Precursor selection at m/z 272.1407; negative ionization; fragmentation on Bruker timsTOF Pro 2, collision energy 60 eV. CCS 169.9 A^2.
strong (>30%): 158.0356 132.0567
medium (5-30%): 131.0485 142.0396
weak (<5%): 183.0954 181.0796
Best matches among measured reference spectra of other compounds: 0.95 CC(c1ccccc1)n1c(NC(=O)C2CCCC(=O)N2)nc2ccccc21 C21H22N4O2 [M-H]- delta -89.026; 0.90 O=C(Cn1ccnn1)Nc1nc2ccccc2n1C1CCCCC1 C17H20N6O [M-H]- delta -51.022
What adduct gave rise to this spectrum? [M-H]-
Formula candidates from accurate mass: C15H19N3O2 (+0.9 ppm), C8H19N9S (-1.6 ppm), C10H20ClN7 (+4.0 ppm), C13H24NO3P (-5.1 ppm), C9H21F2N3O4 (-7.5 ppm); 13 CHNOPSFCl formulas within 10 ppm
Give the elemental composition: C15H19N3O2
What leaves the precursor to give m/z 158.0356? C7H14O
What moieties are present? amide; benzene ring; imidazole
Structural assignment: CCOC1(C(=O)Nc2nc3ccccc3[nH]2)CCCC1
